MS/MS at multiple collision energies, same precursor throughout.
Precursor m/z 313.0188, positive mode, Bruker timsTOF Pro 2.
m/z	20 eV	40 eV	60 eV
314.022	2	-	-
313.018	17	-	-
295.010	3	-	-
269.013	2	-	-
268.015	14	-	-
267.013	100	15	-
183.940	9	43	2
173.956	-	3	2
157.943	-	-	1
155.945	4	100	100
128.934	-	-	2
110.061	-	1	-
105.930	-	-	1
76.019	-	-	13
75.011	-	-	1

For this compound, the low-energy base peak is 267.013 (C11H12BrN2O+) and the high-energy base peak is 155.945 (C5H3BrN+).
adduct: [M+H]+
formula: C12H13BrN2O3
smiles: O=C(O)C1CCCCN1C(=O)c1ccc(Br)cn1
